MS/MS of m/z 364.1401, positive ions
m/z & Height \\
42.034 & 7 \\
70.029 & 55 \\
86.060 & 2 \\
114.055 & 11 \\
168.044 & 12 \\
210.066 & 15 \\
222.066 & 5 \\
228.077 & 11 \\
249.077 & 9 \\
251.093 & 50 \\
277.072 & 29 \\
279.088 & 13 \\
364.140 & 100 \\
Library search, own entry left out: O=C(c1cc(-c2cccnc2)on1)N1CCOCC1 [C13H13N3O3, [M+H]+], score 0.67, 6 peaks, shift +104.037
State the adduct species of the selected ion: [M+H]+
What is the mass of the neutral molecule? 363.1331
What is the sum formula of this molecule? C19H17N5O3
What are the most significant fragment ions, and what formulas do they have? 279.088 C15H11N4O2+, 277.072 C15H9N4O2+, 251.093 C14H11N4O+, 249.077 C14H9N4O+, 228.077 C12H10N3O2+, 210.066 C12H8N3O+, 114.055 C5H8NO2+, 70.029 C3H4NO+
Number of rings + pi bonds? 14
Predicted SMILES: O=C(c1cnc2ccc(-c3ccc4oc(N)nc4c3)cn12)N1CCOCC1
Which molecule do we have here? Serabelisib
Instrument: Orbitrap ID-X
Energy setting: NCE 20/60 merged
